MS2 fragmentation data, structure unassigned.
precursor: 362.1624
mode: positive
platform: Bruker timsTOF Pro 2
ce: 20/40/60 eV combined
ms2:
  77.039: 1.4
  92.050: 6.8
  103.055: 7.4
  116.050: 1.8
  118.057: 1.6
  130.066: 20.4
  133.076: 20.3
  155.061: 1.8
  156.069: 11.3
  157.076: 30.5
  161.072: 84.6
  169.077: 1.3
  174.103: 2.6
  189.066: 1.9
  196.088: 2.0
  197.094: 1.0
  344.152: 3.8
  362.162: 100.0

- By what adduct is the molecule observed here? [M+H]+
- Empirical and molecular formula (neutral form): C20H19N5O2
- Enter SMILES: Cn1c(=O)n(CC(=O)NCc2ccccc2-n2ccnc2)c2ccccc21
